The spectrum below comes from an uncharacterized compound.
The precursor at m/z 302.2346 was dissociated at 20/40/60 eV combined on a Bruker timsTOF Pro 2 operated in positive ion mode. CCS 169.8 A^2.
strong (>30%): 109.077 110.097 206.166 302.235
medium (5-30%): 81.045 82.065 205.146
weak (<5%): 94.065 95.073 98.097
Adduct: [M+H]+
Neutral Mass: 301.2266
Precursor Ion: C17H28N5+
Fragments: 206.166 C12H20N3+; 110.097 C7H12N+; 109.077 C6H9N2+; 82.065 C5H8N+; 81.045 C4H5N2+
Formula: C17H27N5
Rdbe: 7
Groups: tertiary amine, piperidine, imidazole, pyrazole
Smiles: CCn1ccnc1CN1CCCCC1Cn1nc(C)cc1C
